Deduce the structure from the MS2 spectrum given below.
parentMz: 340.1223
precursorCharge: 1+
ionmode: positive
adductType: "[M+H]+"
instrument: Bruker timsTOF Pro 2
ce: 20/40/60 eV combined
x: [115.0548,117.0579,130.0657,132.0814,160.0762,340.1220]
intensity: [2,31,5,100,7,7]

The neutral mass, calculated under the [M+H]+ assumption, is 340.1223 - 1.0073 = 339.1150 Da.
63 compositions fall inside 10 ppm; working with C19H18ClN3O (+3.5 ppm; RDBE 12).
Interpretation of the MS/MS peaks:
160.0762 C10H10NO+, loss of C9H9ClN2
132.0814 C9H10N+, loss of C10H9ClN2O
130.0657 C9H8N+, loss of C10H11ClN2O
117.0579 C8H7N+, loss of C11H12ClN2O
Annotation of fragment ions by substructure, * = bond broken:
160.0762 *C(=O)C1CCCc2cccnc21
132.0814 *C1CCCc2cccnc21
130.0657 *C1CCCc2cccnc21
117.0579 *CCCc1cccnc1*
In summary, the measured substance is CCN(C(=O)C1CCCc2cccnc21)c1ccc(C#N)c(Cl)c1, of composition C19H18ClN3O.
Stereochemistry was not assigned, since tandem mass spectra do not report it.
